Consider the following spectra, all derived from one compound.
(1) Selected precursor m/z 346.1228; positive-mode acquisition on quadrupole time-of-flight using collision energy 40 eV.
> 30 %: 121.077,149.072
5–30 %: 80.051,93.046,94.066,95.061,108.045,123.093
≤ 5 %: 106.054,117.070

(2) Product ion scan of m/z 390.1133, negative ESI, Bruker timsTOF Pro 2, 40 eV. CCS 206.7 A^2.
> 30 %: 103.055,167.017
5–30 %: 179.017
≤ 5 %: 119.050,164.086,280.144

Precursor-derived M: 345.1155 from 346.1228 as [M+H]+, 345.1151 from 390.1133 as [M+HCOO]-.
Predicted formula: C17H19N3O3S. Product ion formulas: from the [M+HCOO]- precursor, 280.144 C17H18N3O-, 179.017 C9H7O2S-, 167.017 C8H7O2S-, 103.055 C8H7-. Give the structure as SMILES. Cn1cc(C(=O)NCC2CS(=O)(=O)c3ccccc32)c(C2CC2)n1.
